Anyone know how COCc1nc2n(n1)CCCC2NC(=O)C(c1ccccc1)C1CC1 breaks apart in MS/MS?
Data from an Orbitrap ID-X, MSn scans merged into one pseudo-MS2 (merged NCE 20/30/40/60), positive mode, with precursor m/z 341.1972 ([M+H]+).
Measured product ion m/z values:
264.1495(100) 91.0542(87) 134.0712(48) 65.0385(37) 131.0855(34) 166.0974(33) 183.1239(26) 151.0977(19)
143.0855(17) 128.0619(16) 45.0335(16) 66.0464(16)
